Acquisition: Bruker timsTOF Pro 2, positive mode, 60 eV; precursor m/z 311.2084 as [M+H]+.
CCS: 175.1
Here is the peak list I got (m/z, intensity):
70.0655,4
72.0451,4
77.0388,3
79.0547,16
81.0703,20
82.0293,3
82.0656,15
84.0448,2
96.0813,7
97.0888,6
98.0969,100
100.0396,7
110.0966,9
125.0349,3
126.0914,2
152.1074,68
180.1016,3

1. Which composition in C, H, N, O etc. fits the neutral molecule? C15H26N4O3
2. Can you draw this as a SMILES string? CCOCC1CCCCN1C(=O)CCc1nc(N(C)C)no1
3. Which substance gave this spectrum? 3-[3-(dimethylamino)-1,2,4-oxadiazol-5-yl]-1-[2-(ethoxymethyl)piperidin-1-yl]propan-1-one
